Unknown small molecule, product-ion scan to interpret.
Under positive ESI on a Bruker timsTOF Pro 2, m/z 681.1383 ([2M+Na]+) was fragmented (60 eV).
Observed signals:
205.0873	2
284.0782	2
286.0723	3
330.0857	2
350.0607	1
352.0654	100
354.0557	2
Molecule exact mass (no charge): 329.0756. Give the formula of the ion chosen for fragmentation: C28H38N2NaO8S4+. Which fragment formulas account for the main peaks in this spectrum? 352.0654 C14H19NNaO4S2+. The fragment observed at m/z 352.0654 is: C14H19NNaO4S2+. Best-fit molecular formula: C14H19NO4S2. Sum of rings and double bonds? 6. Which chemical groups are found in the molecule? carboxylic acid; sulfonamide; pyrrolidine; thiophene. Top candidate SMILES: Cc1csc(S(=O)(=O)N2C(C(=O)O)CC3CCCCC32)c1. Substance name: 1-[(4-methylthiophen-2-yl)sulfonyl]-octahydro-1H-indole-2-carboxylic acid.
